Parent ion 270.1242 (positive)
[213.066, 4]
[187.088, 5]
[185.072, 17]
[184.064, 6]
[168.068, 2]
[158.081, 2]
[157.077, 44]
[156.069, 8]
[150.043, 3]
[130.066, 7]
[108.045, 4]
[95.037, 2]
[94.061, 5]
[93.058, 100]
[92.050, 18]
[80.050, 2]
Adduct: [M+H]+
Formula: C15H15N3O2
Smiles: O=C(NC1CC1)c1ncccc1OCc1ccncc1
Instrument: Bruker timsTOF Pro 2
Collision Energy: 40 eV
Ccs: 165.9
